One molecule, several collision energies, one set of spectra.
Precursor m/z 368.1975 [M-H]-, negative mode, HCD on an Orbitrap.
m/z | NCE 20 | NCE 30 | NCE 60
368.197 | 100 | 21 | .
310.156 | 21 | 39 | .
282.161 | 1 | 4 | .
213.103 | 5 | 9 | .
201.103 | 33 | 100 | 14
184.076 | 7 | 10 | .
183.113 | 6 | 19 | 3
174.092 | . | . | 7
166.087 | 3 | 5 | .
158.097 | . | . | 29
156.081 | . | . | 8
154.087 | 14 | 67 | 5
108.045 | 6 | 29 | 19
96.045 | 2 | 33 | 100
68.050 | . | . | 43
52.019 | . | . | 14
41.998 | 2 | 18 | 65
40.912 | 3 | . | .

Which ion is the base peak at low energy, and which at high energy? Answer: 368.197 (C21H26N3O3-) and 96.045 (C5H6NO-), respectively.
- Can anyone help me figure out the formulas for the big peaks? 310.156 C18H20N3O2-, 201.103 C12H13N2O-, 183.113 C9H15N2O2-, 158.097 C11H12N-, 154.087 C8H12NO2-, 108.045 C6H6NO-, 96.045 C5H6NO-, 68.050 C4H6N-
- Which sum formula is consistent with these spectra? C21H27N3O3
- SMILES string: CCc1cccc2c(CC(=O)N3CCC4(CC3)NC(=O)C(CC)O4)c[nH]c12
